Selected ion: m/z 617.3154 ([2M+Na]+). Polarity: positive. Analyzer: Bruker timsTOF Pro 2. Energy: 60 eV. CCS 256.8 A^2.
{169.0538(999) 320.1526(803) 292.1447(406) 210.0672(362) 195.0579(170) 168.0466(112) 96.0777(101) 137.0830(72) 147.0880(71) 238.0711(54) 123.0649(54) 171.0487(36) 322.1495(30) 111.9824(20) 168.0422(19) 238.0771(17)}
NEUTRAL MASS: 297.1623
FORMULA: C13H23N5OS
SMILES: CC(C)(C)NC(=O)CSc1nnnn1C1CCCCC1
